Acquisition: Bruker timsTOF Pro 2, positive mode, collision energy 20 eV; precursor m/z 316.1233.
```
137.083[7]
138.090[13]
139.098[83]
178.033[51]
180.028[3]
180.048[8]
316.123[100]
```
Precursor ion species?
[M+H]+
Give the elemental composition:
C15H17N5OS
Q: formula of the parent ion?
C15H18N5OS+
Detected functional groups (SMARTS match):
tertiary amine; thiophene
Q: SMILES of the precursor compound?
Cc1oc(-c2ccsc2)nc1CN1CCn2c(C)nnc2C1
